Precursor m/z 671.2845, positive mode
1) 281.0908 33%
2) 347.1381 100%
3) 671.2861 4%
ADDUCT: [2M+Na]+
FORMULA: C19H20N2O3
FRAGMENTS: 281.0908 C14H14N2NaO3+
RDBE: 11
SMILES: O=C1Nc2ccccc2OC1CC(=O)N1CC2C3C=CC(C3)C2C1
NAME: 2-{2-[(2R,6S)-4-azatricyclo[5.2.1.0,2,6]dec-8-en-4-yl]-2-oxoethyl}-3,4-dihydro-2H-1,4-benzoxazin-3-one
INSTRUMENT: Bruker timsTOF Pro 2
COLLISION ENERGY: stepped 20/40/60 eV
CCS: 261.1
